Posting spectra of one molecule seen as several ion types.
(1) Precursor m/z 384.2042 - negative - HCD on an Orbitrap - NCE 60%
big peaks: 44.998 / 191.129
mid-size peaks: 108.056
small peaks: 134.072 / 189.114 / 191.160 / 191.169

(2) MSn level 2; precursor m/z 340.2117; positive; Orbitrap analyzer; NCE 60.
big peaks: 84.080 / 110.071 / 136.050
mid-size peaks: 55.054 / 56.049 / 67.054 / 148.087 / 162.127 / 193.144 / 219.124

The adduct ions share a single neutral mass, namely 339.2060 from 384.2042 as [M+HCOO]-, 339.2044 from 340.2117 as [M+H]+.
Assigned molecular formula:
C19H25N5O
Annotate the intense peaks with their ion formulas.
from the [M+H]+ precursor, 148.087 C8H10N3+, 110.071 C5H8N3+, 84.080 C5H10N+, 67.054 C5H7+, 56.049 C3H6N+
Can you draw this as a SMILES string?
Cc1cc(NC2CCN(C(=O)Nc3ccc(C)c(C)c3)CC2)ncn1
